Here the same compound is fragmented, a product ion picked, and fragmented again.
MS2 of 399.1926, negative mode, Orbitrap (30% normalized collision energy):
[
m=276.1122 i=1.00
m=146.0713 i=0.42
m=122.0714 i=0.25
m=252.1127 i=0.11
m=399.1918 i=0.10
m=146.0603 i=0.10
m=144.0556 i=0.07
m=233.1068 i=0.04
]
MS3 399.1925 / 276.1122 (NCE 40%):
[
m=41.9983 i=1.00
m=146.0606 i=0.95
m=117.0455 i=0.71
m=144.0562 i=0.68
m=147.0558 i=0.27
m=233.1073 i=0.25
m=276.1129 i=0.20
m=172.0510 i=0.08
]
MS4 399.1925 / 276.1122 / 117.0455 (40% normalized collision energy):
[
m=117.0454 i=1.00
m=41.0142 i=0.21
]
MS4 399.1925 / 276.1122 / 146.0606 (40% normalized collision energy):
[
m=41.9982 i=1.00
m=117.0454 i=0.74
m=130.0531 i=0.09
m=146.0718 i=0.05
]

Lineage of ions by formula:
C23H23N6O-, minus C8H11O gives C15H12N6-, minus C8H7N4 gives C7H5N2-
- What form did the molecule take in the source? [M-H]-
- What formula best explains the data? C23H24N6O
- Tentative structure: Cc1cc(C)nc(NC(Cc2ccccc2)C(=O)NCc2nc3ccccc3[nH]2)n1
